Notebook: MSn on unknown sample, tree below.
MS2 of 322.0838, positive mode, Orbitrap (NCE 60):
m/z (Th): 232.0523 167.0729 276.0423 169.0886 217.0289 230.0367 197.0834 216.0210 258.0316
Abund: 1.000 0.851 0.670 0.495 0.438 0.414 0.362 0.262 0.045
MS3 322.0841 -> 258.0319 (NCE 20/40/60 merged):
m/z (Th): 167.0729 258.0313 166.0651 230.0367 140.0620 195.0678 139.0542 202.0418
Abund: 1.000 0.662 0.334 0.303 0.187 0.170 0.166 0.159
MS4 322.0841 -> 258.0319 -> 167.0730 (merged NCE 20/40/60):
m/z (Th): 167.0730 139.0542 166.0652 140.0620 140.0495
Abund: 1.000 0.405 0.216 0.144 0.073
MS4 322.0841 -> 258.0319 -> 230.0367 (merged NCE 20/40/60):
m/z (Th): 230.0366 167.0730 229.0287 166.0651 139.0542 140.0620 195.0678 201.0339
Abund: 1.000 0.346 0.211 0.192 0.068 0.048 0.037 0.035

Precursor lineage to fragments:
C16H17ClNO4+ -(C2H8O2)-> C14H9ClNO2+ -(C2ClO2)-> C12H9N+
C16H17ClNO4+ -(C2H8O2)-> C14H9ClNO2+ -(CO)-> C13H9ClNO+
{"adduct": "[M+H]+", "formula": "C16H16ClNO4", "smiles": "CCOC(=O)c1cc(-c2cc(Cl)ccc2C(=O)O)n(C)c1C", "name": "4-Chloro-2-(4-(ethoxycarbonyl)-1,5-dimethyl-1H-pyrrol-2-yl)benzoic acid"}
